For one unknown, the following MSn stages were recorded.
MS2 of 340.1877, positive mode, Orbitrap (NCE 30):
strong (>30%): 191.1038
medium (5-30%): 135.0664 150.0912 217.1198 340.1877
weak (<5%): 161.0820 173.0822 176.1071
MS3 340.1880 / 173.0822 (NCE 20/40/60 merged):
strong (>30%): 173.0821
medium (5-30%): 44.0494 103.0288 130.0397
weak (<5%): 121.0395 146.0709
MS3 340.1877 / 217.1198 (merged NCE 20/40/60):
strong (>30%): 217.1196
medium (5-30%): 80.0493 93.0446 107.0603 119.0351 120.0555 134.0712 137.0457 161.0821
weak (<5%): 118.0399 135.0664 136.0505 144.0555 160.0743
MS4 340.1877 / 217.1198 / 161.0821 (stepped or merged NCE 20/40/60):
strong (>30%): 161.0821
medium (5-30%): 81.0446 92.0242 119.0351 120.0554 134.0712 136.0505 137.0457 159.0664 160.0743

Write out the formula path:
C17H22N7O+, minus C7H9NO gives C10H13N6+, minus C2H4N2 gives C8H9N4+
Q: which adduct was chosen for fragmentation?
[M+H]+
Assigned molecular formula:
C17H21N7O
Structure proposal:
CCn1nnc2c(N3CCN(c4ccccc4OC)CC3)ncnc21
